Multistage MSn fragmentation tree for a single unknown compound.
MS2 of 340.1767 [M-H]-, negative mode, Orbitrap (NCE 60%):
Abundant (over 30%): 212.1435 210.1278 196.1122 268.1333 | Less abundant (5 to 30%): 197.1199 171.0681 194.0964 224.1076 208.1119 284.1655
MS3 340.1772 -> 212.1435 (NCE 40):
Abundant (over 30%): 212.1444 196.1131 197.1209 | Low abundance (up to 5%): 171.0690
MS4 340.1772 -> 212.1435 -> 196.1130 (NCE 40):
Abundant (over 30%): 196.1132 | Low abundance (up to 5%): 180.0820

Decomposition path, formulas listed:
C18H22N5O2- -(C3H4N4O2)-> C15H18N- -(CH4)-> C14H14N-
Formula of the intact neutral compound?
C18H23N5O2
What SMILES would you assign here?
CCOC(=O)C1=C(C)Nc2nnnn2C1c1ccc(C(C)(C)C)cc1
